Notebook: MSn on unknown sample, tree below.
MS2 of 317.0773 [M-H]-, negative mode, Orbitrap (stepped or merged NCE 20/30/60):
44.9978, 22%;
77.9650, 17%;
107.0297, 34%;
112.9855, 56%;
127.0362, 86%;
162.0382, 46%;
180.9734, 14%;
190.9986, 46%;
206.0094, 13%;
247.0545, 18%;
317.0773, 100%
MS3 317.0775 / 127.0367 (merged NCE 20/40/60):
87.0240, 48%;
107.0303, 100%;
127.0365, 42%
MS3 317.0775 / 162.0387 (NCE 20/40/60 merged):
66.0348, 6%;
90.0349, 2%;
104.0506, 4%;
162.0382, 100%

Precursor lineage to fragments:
C13H15F2N2O3S-, minus C6H10N2O3S gives C7H5F2-
1. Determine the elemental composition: C13H16F2N2O3S
2. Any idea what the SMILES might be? C1CCCNC(=O)C1NS(=O)(=O)c1cc(F)c(C)cc1F
3. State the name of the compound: 2,5-difluoro-4-methyl-N-(2-oxoazepan-3-yl)benzene-1-sulfonamide
